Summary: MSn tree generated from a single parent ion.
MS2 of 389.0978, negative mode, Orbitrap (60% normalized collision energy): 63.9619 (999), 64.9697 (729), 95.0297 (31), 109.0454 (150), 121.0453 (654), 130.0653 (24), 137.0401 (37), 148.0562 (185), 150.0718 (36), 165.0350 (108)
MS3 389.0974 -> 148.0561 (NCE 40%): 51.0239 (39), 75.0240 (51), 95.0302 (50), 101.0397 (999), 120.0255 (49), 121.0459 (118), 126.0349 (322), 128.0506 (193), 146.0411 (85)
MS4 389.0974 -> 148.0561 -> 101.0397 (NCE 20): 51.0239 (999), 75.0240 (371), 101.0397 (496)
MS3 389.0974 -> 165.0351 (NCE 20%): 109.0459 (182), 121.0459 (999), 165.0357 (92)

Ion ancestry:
C19H18FN2O4S- -(C10H11NO4S)-> C9H7FN- -(CH2FN)-> C8H5-
ADDUCT: [M-H]-
FORMULA: C19H19FN2O4S
SMILES: O=C(O)c1cc(F)cc2c1CN(S(=O)(=O)N1CCc3ccccc3C1)CC2
NAME: 6-fluoro-2-(1,2,3,4-tetrahydroisoquinoline-2-sulfonyl)-1,2,3,4-tetrahydroisoquinoline-8-carboxylic acid
